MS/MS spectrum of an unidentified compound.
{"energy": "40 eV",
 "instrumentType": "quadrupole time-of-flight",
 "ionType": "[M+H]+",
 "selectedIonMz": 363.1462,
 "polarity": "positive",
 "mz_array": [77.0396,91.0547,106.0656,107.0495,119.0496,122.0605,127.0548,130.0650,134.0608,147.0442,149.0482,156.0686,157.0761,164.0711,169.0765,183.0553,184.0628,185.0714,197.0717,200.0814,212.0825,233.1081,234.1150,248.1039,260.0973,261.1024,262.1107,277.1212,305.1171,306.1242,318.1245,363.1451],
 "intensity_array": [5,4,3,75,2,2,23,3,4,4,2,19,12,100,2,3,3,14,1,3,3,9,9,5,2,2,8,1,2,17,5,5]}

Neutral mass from [M+H]+: 363.1462 - 1.0073 = 362.1389 Da.
Even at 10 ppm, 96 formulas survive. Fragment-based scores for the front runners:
C13H18N10OS +1.0 ppm, 100%
C10H19FN10O2S -2.2 ppm, 99%
C20H18N4O3 +2.9 ppm, 100%
C10H16F2N10O3 +4.0 ppm, 100%
Equal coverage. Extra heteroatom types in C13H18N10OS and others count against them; C20H18N4O3 stands (+2.9 ppm, RDBE 14).
What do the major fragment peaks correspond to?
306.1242 C18H16N3O2+, loss of C2H3NO
185.0714 C11H9N2O+, loss of C9H10N2O2
164.0711 C9H10NO2+, loss of C11H9N3O
156.0686 C10H8N2+, loss of C10H11N2O3
107.0495 C7H7O+, loss of C13H12N4O2
The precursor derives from N-{[3-(carbamoylmethoxy)phenyl]methyl}-6-phenylpyridazine-4-carboxamide (C20H18N4O3), SMILES c1(OCC(N)=O)cccc(CNC(=O)c2cnnc(-c3ccccc3)c2)c1.
